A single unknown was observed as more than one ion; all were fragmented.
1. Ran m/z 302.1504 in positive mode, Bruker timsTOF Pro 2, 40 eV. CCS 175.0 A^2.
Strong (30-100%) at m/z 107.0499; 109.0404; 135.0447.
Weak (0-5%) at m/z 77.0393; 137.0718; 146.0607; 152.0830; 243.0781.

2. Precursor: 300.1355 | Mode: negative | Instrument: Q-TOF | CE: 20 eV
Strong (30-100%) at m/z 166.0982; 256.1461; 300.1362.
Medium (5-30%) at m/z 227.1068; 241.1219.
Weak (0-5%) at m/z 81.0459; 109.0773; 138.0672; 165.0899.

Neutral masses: 301.1431 from 302.1504 as [M+H]+; 301.1428 from 300.1355 as [M-H]-.
Formula	C16H19N3O3
Fragments	from the [M+H]+ precursor, 135.0447 C8H7O2+; 109.0404 C5H5N2O+; 107.0499 C7H7O+
Smiles	CCn1nc(C)cc1C(=O)N(C)Cc1ccc(C(=O)O)cc1
